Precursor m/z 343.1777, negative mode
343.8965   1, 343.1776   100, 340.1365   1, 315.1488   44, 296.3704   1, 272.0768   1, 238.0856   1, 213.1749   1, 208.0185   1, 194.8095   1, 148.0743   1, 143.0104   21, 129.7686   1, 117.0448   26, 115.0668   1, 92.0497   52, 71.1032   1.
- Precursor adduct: [M-H]-
- Neutral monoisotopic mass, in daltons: 344.1848
- Composition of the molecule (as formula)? C18H24N4O3
- Annotate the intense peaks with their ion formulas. 315.1488 C16H19N4O3-, 117.0448 C7H5N2-, 92.0497 C6H6N-
- List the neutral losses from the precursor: C2H4 (ethylene) to 315.1488
- Molecular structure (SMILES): CCn1cc(OC2COCC2NC(=O)c2cc[nH]c2C2CCC2)cn1
- Instrument: Bruker timsTOF Pro 2
- Energy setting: 20/40/60 eV combined
- Collision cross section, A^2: 191.9
